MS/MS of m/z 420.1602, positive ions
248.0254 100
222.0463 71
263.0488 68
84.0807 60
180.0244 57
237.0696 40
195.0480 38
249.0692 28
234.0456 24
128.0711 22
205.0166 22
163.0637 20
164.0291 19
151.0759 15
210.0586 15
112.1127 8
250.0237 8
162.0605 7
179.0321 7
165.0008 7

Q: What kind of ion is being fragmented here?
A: [M+H]+
Q: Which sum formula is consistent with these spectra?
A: C20H25N3O5S
Q: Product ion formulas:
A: 263.0488 C12H11N2O3S+; 249.0692 C12H13N2O2S+; 128.0711 C6H10NO2+; 112.1127 C7H14N+; 84.0807 C5H10N+
Q: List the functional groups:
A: amide; methoxy; carbamate; benzene ring; piperidine; thiazole
Q: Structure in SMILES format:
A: CCOC(=O)N1CCCC(C(=O)Nc2nc(-c3ccc(OC)cc3OC)cs2)C1
Q: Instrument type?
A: Bruker timsTOF Pro 2
Q: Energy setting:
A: 60 eV
Q: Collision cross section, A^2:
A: 198.1
